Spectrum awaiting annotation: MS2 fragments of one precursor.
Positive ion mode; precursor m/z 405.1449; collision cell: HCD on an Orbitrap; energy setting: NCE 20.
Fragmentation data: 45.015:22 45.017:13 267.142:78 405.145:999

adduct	[M+H]+
formula	C16H17F5N6O
smiles	FC(F)c1cc(N2CCN(Cc3nnc(C(F)(F)F)o3)CC2)nc(C2CC2)n1
